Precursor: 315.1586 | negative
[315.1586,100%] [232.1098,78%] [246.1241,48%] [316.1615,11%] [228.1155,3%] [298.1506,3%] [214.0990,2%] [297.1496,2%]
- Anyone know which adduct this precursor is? [M-H]-
- Enter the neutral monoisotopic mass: 316.1648
- Possible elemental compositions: C15H20N6O2 (+3.5 ppm), C10H26FN4O4P (-5.4 ppm), C16H25FO5 (-8.6 ppm), C20H20N4 (-9.2 ppm); 31 CHNOPSFCl formulas within 10 ppm
- What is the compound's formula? C15H20N6O2
- Molecular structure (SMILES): O=C(c1[nH]nc2c1CCCC2)N1CCC(O)(Cn2ccnn2)C1
- Which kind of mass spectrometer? Bruker timsTOF Pro 2
- Collision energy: 20 eV
- CCS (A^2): 197.9
